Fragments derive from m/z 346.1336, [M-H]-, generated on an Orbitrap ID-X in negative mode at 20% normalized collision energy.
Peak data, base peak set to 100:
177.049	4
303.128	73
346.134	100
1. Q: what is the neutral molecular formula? C16H21N5O2S
2. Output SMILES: N#Cc1c(NC(=O)CN2CCC(NC(N)=O)C2)sc2c1CCCC2
